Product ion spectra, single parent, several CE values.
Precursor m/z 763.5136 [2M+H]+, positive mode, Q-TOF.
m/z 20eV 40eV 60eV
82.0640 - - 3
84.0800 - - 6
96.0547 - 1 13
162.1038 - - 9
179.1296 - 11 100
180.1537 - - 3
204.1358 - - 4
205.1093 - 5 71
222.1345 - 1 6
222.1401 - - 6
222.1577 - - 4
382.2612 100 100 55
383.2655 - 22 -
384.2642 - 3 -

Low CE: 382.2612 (C22H32N5O+) most intense. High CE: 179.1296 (C9H15N4+) most intense.
What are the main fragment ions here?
382.2612 C22H32N5O+; 205.1093 C10H13N4O+; 179.1296 C9H15N4+; 96.0547 C4H6N3+
What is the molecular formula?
C22H31N5O
In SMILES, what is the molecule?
CCCC(CCc1ccccc1)NC(=O)N1CCC(Nc2cccnn2)CC1
